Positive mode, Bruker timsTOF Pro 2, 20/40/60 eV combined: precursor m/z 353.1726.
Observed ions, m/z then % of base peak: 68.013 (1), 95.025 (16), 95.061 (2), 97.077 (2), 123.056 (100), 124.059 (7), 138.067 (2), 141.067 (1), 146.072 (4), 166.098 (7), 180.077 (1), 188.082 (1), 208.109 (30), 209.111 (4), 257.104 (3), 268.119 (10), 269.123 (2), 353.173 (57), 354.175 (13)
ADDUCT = [M+H]+
NEUTRAL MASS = 352.1648
PRECURSOR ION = C18H21N6O2+
FRAGMENTS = 208.109 C10H14N3O2+, 166.098 C8H12N3O+, 146.072 C8H8N3+, 123.056 C6H7N2O+, 95.025 C4H3N2O+
FORMULA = C18H20N6O2
RDBE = 12
GROUPS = amide; benzene ring; morpholine; imidazole
SMILES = CCn1ccnc1C(=O)N1CCOCC1c1ncnn1-c1ccccc1
